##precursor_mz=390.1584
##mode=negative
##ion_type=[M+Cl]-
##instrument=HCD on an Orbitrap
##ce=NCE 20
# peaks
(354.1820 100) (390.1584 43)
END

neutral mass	355.1896
formula	C20H25N3O3
fragments	354.1820 C20H24N3O3-
smiles	CC1(C(=O)NC2CC(=O)N(C3CC3c3ccccc3)C2)CCC(=O)NC1
